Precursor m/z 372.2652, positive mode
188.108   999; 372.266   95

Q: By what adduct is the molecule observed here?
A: [M+H]+
Q: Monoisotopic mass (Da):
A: 371.2573
Q: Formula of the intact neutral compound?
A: C22H33N3O2
Q: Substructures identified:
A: amide, tertiary amine, aniline nitrogen, benzene ring, piperidine, piperazine
Q: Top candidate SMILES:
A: O=C(c1ccc(N2CCCCC2)cc1)N1CCN(CC2CCOCC2)CC1
Q: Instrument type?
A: Bruker timsTOF Pro 2
Q: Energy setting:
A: 20 eV
Q: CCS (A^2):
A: 202.9
